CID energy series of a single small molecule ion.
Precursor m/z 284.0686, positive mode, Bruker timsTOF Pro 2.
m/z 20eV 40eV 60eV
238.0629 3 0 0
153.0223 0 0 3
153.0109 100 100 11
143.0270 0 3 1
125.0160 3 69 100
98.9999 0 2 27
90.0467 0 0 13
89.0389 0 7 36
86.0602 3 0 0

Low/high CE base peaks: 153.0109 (C8H6ClO+) / 125.0160 (C7H6Cl+).
ADDUCT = [M+H]+
FRAGMENTS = 153.0109 C8H6ClO+, 125.0160 C7H6Cl+, 90.0467 C7H6+, 89.0389 C7H5+
FORMULA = C13H14ClNO4
SMILES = Cc1ccc(C(=O)N2CCOCC2C(=O)O)cc1Cl
